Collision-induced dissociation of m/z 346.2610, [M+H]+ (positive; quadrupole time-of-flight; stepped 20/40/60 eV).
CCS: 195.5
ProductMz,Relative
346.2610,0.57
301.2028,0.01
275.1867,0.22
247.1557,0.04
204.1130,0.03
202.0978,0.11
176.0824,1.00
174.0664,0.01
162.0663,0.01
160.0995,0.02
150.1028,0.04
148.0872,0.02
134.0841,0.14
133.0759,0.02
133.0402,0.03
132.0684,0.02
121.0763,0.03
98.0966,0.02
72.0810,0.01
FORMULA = C19H31N5O
SMILES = C(CNC(=O)NCc1ccnc(N2CCN(CC)CC2)c1)C1CCC1
